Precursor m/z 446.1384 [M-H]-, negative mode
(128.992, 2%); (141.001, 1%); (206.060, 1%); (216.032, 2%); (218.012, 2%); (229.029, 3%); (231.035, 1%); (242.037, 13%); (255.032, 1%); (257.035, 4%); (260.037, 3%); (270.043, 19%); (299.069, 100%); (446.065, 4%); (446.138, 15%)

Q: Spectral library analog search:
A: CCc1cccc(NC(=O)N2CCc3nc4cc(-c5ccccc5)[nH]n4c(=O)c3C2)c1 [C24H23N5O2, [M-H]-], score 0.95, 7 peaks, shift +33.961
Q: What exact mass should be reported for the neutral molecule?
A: 447.1462
Q: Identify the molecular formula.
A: C24H22ClN5O2
Q: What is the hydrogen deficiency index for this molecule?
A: 16
Q: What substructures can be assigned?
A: urea, benzene ring, pyrazole, pyrimidine, aryl chloride
Q: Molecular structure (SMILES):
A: CCc1ccc(NC(=O)N2CCc3nc4cc(-c5ccccc5Cl)[nH]n4c(=O)c3C2)cc1
Q: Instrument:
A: Orbitrap ID-X
Q: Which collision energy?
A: merged NCE 20/30/45/60
